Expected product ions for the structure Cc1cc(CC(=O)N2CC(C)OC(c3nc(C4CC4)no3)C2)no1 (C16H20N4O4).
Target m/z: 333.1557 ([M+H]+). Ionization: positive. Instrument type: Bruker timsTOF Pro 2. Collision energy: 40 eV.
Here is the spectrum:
major [> 30 %]: 96.045 [C5H6NO+], 100.076 [C5H10NO+], 124.040 [C6H6NO2+]. moderate [5–30 %]: 70.066 [C4H8N+], 72.082 [C4H10N+], 83.061 [C4H7N2+], 110.061 [C6H8NO+], 210.125 [C10H16N3O2+], 223.108 [C11H15N2O3+]. minor [≤ 5 %]: 111.056 [C5H7N2O+], 141.067 [C6H9N2O2+], 152.072 [C8H10NO2+].
